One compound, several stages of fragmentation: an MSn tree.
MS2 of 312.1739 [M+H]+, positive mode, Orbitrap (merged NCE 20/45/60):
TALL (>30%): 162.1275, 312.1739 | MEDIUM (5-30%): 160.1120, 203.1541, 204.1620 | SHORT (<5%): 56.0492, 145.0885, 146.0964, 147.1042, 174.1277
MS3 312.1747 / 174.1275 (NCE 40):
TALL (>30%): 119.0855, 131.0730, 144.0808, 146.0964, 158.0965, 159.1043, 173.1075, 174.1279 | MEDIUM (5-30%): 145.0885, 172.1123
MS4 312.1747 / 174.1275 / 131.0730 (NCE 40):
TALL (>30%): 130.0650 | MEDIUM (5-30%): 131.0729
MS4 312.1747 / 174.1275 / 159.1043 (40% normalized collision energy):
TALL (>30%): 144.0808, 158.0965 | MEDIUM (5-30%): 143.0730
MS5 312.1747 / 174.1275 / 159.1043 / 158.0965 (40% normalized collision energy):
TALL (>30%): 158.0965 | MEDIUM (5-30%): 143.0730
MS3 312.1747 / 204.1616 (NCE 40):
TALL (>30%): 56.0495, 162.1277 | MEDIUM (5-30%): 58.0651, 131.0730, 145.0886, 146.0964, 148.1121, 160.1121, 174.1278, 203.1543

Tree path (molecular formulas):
C15H26N3O2S+, minus C3H10N2O2S gives C12H16N+, minus C3H7 gives C9H9N+
C15H26N3O2S+, minus C3H10N2O2S gives C12H16N+, minus CH3 gives C11H13N+, minus H gives C11H12N+
C15H26N3O2S+, minus C2H6NO2S gives C13H20N2+
Which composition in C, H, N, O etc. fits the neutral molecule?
C15H25N3O2S
Canonical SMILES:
Cc1cc(C)c(N2CCN(S(=O)(=O)N(C)C)CC2)c(C)c1
